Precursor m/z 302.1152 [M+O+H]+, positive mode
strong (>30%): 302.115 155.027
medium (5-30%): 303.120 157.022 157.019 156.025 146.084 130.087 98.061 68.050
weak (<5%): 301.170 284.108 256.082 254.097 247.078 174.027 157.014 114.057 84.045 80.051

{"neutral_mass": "285.1132", "candidate_formulas": "C14H20ClNO3 (-0.6 ppm), C7H20ClN7OS (-3.0 ppm), C8H21ClN5O2P (+3.1 ppm); 28 CHNOPSFCl formulas within 10 ppm", "formula": "C14H20ClNO3", "smiles": "COc1ccc(Cl)c(CN2CC(OC)CC2CO)c1", "instrument": "Bruker timsTOF Pro 2", "collision_energy": "20 eV", "ccs": "165.3"}
